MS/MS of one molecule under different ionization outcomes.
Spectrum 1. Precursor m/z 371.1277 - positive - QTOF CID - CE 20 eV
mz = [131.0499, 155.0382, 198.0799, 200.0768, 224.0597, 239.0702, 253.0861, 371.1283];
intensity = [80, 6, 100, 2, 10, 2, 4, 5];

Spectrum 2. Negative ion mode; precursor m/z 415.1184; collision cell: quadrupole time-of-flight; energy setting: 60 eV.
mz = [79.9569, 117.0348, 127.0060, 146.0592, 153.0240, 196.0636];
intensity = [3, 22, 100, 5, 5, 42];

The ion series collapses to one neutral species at 370.1204 from 371.1277 as [M+H]+; 370.1202 from 415.1184 as [M+HCOO]-.
Formula: C19H19ClN4O2
Annotate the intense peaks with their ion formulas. from the [M+HCOO]- precursor, 196.0636 C9H11ClN3-; 153.0240 C7H6ClN2-; 146.0592 C9H8NO-; 127.0060 C5H4ClN2-; 117.0348 C8H5O-
Resolved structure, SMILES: O=C(NCc1cc2ccccc2o1)N1CCN(c2ccc(Cl)cn2)CC1
Identified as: N-[(1-benzofuran-2-yl)methyl]-4-(5-chloropyridin-2-yl)piperazine-1-carboxamide
